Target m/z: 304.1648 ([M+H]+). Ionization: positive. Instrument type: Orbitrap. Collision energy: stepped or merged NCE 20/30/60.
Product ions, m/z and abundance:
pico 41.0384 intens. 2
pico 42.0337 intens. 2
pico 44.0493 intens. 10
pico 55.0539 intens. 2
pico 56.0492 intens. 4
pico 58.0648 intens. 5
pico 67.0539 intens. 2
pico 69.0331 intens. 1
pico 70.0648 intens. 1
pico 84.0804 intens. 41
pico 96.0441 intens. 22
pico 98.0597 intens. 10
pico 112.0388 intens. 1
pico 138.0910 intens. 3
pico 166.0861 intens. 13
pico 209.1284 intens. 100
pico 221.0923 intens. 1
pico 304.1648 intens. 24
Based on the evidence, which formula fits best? C16H21N3O3. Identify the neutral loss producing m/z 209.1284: C5H5NO. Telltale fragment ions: 84.0804 = tetrahydropyridinium (piperidine type). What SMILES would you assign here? CN1CC(C(=O)N2CCC(Oc3ccccn3)CC2)CC1=O.
